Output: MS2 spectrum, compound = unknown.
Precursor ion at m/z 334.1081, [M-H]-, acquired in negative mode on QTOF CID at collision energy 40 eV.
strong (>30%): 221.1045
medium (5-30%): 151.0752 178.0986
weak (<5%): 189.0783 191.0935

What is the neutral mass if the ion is [M-H]-? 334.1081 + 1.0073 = 335.1154 Da.
Formula: C15H18ClN5O2, +1.4 ppm, RDBE 9 (one of 68 candidates at 10 ppm).
Sub-formulas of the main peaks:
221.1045 C10H13N4O2-, loss of C5H4ClN
178.0986 C9H12N3O-, loss of C6H5ClN2O
Fragment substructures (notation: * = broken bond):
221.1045 *C(=O)N1CCCCC1c1nc(COC)n[nH]1
178.0986 *CCCCC(*)c1nc(COC)n[nH]1
Final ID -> COCc1n[nH]c(C2CCCCN2C(=O)c2ccncc2Cl)n1 | C15H18ClN5O2
